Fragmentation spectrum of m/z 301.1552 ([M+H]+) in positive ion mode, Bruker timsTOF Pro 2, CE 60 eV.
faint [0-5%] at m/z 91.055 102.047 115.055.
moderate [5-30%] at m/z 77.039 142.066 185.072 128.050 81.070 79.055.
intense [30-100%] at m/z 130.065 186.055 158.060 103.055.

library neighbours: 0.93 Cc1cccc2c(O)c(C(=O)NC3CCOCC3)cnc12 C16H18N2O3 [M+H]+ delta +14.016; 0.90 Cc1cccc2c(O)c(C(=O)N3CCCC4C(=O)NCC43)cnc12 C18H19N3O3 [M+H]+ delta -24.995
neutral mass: 300.1474
formula: C17H20N2O3
precursor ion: C17H21N2O3+
fragments: 186.055 C11H8NO2+, 158.060 C10H8NO+, 130.065 C9H8N+
name: 4-hydroxy-8-methyl-N-(oxepan-4-yl)quinoline-3-carboxamide
smiles: O=C(NC1CCCOCC1)c1cnc2c(C)cccc2c1O
